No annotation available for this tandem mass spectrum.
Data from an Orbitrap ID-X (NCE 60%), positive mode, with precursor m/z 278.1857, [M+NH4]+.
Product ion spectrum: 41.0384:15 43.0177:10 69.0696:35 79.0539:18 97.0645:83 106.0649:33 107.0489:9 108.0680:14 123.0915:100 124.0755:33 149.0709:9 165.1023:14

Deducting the [M+NH4]+ adduct from the precursor gives 278.1857 - 18.0338 = 260.1519 Da.
5 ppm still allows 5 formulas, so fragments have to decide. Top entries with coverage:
C10H21ClN6 +1.0 ppm, 19%
C15H20N2O2 -2.3 ppm, 100%
C10H20F4N2O +2.7 ppm, 0%
C8H17FN8O +3.6 ppm, 86%
C8H20N8S -5.0 ppm, 49%
On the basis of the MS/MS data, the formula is C15H20N2O2 (-2.3 ppm; 7 rings and double bonds).
Fragment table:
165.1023 C9H13N2O+, loss of C6H11NO
123.0915 C7H11N2+, loss of C8H13NO2
106.0649 C7H8N+, loss of C8H16N2O2
97.0645 C6H9O+, loss of C9H15N3O
79.0539 C6H7+, loss of C9H17N3O2
69.0696 C5H9+, loss of C10H15N3O2
41.0384 C3H5+, loss of C12H19N3O2
Substructures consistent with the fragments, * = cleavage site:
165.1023 *Nc1cccc(NC(C)=O)c1C
123.0915 *Nc1cccc(N*)c1C
97.0645 *C(=O)C1CC1(C)C
69.0696 *C1CC1(C)C
Conclusion: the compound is CC(=O)Nc1cccc(NC(=O)C2CC2(C)C)c1C, formula C15H20N2O2.
